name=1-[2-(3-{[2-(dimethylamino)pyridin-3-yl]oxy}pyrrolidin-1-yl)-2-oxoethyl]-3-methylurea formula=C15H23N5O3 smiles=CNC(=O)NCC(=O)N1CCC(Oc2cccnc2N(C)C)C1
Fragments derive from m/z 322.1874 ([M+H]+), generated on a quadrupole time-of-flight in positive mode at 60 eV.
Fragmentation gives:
(124.063 100)|(139.087 75)|(96.044 34)|(70.065 15)|(95.037 14)|(123.055 12)|(137.071 12)|(149.071 7)
